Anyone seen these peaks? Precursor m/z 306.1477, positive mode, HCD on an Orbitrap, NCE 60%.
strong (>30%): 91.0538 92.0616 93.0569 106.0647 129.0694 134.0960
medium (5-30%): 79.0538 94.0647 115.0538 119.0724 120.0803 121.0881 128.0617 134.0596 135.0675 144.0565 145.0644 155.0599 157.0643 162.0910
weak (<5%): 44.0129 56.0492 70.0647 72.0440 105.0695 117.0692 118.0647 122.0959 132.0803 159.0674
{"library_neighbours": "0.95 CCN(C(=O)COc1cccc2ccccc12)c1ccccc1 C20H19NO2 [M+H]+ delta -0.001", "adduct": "[M+H]+", "candidate_formulas": "C15H20ClN5 (-1.0 ppm), C13H16FN7O (+1.3 ppm), C20H19NO2 (-3.8 ppm); 14 CHNOPSFCl formulas within 5 ppm", "formula": "C20H19NO2", "rdbe": "12", "smiles": "c1ccccc1N(CC)C(=O)COc1ccc2ccccc2c1"}
